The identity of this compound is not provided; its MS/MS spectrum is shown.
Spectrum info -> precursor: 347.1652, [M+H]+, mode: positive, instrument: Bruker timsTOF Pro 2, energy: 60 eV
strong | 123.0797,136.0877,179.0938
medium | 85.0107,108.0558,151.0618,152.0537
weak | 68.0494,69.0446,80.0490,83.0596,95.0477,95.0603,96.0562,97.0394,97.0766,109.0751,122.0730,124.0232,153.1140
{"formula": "C16H22N6OS", "groups": "urea, thiazole", "smiles": "CC(NC(=O)NCCc1nnc2n1CCC2)c1csc(C2CC2)n1"}
